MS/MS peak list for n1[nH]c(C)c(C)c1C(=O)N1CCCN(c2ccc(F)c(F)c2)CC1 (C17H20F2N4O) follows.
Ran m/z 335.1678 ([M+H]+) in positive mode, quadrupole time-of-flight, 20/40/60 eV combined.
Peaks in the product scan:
strong (>30%): 123.0566 [C6H7N2O+] 335.1682 [C17H21F2N4O+]
medium (5-30%): 180.1139 [C9H14N3O+] 213.1208 [C11H15F2N2+]
weak (<5%): 122.0722 166.0982 [C8H12N3O+] 170.0784 [C9H10F2N+] 206.1297 [C11H16N3O+] 211.1049 [C11H13F2N2+] 292.1260 [C15H16F2N3O+]
